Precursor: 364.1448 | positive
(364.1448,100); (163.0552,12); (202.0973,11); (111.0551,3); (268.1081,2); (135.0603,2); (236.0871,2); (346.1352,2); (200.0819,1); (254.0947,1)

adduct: [M+H]+
candidate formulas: C11H16F3N9O2 (-1.1 ppm), C21H18FN3O2 (-2.2 ppm), C15H26ClN3O3S (-2.2 ppm), C16H27ClNO4P (+2.5 ppm), C22H22NO2P (-3.6 ppm); 45 CHNOPSFCl formulas within 5 ppm
formula: C21H18FN3O2
precursor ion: C21H19FN3O2+
groups: amide; benzene ring; pyrimidine; aryl fluoride
smiles: Cc1ccnc(Oc2ccc(NC(=O)C3CC3c3ccc(F)cc3)cc2)n1
instrument: Orbitrap ID-X
collision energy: 20% (normalized)
